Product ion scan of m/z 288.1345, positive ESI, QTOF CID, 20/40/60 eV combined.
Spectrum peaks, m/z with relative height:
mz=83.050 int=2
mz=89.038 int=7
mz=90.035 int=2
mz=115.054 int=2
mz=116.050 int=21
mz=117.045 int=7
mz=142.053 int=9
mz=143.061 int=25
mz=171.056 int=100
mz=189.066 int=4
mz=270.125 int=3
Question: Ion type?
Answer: [M+H]+
Question: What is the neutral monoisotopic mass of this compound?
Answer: 287.1270
Question: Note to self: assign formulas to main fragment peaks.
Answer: 171.056 C10H7N2O+, 143.061 C9H7N2+, 142.053 C9H6N2+, 116.050 C8H6N+, 89.038 C7H5+
Question: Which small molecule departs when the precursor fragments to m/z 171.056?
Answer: C5H11NO2
Question: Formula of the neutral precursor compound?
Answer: C15H17N3O3
Question: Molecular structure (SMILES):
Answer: CC(NC(=O)c1ccc(-n2cccn2)cc1)C(C)C(=O)O
